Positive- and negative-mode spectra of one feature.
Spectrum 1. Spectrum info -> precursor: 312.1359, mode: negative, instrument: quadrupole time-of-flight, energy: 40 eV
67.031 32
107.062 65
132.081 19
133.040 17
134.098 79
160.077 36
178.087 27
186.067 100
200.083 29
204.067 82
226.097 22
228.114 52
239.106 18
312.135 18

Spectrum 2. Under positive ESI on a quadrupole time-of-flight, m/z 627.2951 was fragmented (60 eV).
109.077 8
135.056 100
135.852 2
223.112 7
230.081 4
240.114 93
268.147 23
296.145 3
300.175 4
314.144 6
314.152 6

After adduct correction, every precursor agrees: 313.1432 from 312.1359 as [M-H]-; 313.1439 from 627.2951 as [2M+H]+.
Formula: C17H19N3O3
Fragments: from the [2M+H]+ precursor, 268.147 C16H18N3O+, 240.114 C14H14N3O+, 135.056 C7H7N2O+, 109.077 C6H9N2+
Smiles: CC(Cc1ccc(NC(=O)c2cnn(C3CC3)c2)cc1)C(=O)O
